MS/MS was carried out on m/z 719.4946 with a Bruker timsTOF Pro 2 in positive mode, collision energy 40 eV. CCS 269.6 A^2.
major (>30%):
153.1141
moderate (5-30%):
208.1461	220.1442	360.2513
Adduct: [2M+H]+
Formula: C18H29N7O
Rdbe: 8
Smiles: C1CC(=O)N(CC)C(c2cnn(C)c2)C1CNCc1c(C)nnn1CC
